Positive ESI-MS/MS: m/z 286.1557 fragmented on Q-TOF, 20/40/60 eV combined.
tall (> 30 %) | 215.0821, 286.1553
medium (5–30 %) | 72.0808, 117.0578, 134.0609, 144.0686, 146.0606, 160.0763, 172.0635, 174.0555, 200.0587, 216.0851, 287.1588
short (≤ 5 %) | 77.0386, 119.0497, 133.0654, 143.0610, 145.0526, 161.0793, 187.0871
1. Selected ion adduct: [M+H]+
2. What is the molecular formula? C16H19N3O2
3. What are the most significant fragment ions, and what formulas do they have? 215.0821 C12H11N2O2+, 200.0587 C11H8N2O2+, 172.0635 C10H8N2O+
4. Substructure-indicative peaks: 77.0386 = phenyl
5. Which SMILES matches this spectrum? COc1cccc(-c2nc(C(=O)N3CC(C)C3)c(C)[nH]2)c1
